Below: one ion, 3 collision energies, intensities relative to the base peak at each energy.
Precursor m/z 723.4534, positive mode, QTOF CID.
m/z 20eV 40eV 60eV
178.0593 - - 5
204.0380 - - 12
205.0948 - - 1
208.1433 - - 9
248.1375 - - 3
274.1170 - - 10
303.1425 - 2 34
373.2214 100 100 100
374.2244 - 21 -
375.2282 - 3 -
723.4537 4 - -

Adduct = [2M+Na]+
Fragments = 373.2214 C18H30N4NaO3+; 303.1425 C13H20N4NaO3+; 204.0380 C7H7N3NaO3+
Formula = C18H30N4O3
Smiles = CCC(CC)c1cc(C(=O)NCCNC(=O)NC2CCCCC2)on1
